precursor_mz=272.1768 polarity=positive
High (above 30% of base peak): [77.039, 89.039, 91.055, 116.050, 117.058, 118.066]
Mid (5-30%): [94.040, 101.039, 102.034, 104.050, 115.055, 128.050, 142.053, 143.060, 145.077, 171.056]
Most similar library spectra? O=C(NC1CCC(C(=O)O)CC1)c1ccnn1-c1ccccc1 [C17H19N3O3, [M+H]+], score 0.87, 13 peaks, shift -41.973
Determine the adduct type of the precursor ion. [M+H]+
Empirical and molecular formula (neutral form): C16H21N3O
Peak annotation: 171.056 C10H7N2O+; 145.077 C9H9N2+; 142.053 C9H6N2+; 128.050 C9H6N+; 77.039 C6H5+
Structural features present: amide, benzene ring, pyrazole
What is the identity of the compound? 1-phenyl-N,N-bis(propan-2-yl)-1H-pyrazole-5-carboxamide
Can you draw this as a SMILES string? CC(C)N(C(=O)c1ccnn1-c1ccccc1)C(C)C
MS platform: Bruker timsTOF Pro 2
CE: 60 eV
CCS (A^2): 162.2
